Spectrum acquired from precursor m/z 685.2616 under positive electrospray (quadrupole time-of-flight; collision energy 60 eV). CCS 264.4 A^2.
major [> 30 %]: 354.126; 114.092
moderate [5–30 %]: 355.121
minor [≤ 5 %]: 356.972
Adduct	[2M+Na]+
Formula	C17H21N3O2S
Fragments	114.092 C6H12NO+
Smiles	c1(C)c(-c2ccccc2)[nH]c(SCCCC(=O)N(C)C)nc1=O
